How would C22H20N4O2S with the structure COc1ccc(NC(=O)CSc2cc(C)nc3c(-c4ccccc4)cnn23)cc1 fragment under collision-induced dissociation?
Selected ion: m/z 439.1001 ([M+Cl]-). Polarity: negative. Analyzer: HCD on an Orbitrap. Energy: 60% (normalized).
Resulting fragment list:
44.9976/15,208.0877/66 C13H10N3-,240.0600/100 C13H10N3S-,314.1182/49
